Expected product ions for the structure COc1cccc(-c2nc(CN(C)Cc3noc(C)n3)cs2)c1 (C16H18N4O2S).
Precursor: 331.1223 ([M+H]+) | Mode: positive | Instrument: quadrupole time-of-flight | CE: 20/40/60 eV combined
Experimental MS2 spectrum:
70.995 = 4
134.061 = 17
204.049 = 100 = C11H10NOS+
247.091 = 37 = C13H15N2OS+
331.123 = 5 = C16H19N4O2S+
CCS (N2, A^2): 175.5
